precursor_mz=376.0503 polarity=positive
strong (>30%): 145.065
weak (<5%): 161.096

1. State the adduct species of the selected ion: [M+H]+
2. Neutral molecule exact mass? 375.0429
3. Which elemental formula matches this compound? C19H15Cl2NO3
4. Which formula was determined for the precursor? C19H16Cl2NO3+
5. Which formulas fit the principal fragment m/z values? 145.065 C10H9O+
6. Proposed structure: O=C(CC1(O)C(=O)Nc2c(Cl)ccc(Cl)c21)c1ccc(C2CC2)cc1
7. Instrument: Orbitrap ID-X
8. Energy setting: 20% (normalized)
